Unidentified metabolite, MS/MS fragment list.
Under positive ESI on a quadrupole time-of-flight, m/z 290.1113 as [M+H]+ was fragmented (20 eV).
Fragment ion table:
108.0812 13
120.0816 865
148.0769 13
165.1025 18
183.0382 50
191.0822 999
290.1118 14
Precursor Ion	C12H15F3N3O2+
Fragments	191.0822 C10H11N2O2+, 183.0382 C5H6F3N2O2+
Formula	C12H14F3N3O2
Groups	amide, imide, aniline nitrogen, urea, benzene ring, trifluoromethyl
Smiles	CN(CC(=O)NC(=O)NCC(F)(F)F)c1ccccc1
Name	1-{2-[methyl(phenyl)amino]acetyl}-3-(2,2,2-trifluoroethyl)urea
